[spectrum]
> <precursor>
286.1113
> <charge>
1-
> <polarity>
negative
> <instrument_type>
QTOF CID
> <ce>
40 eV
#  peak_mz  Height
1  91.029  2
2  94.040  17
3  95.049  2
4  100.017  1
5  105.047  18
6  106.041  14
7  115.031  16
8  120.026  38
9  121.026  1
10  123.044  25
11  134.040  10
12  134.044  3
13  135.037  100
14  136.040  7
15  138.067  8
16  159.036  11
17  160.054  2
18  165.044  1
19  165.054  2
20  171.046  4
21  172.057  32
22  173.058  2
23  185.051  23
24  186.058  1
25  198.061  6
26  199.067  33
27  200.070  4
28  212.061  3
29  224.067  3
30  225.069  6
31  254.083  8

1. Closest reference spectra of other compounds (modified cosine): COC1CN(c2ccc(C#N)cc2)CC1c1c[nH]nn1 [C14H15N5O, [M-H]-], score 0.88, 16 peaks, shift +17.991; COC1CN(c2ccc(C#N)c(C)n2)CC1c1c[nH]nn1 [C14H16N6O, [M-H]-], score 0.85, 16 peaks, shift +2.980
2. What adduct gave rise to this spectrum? [M-H]-
3. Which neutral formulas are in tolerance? C14H14FN5O (+1.2 ppm), C13H18FNO5 (+5.8 ppm), C10H23Cl2N3O2 (+6.4 ppm); 28 CHNOPSFCl formulas within 10 ppm
4. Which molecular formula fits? C14H14FN5O
5. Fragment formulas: 199.067 C12H8FN2-, 172.057 C11H7FN-, 135.037 C7H4FN2-, 123.044 C5H5N3O-, 120.026 C7H3FN-
6. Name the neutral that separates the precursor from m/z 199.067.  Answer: C2H5N3O
7. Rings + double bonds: 10
8. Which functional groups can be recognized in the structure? methoxy, aniline nitrogen, nitrile, benzene ring, pyrrolidine, aryl fluoride
9. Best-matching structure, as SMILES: c1ccc(F)c(C#N)c1N1CC(OC)C(c2c[nH]nn2)C1
